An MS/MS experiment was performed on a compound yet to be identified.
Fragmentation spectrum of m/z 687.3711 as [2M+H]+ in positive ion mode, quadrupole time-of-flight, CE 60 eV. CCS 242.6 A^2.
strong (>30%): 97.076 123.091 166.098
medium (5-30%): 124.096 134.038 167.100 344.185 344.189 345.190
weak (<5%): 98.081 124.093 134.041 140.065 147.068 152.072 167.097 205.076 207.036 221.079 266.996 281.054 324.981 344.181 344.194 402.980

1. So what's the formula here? C18H22FN5O
2. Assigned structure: CCN(Cc1ccc(C#N)cc1F)C(=O)NC(C)c1cnn(C)c1C
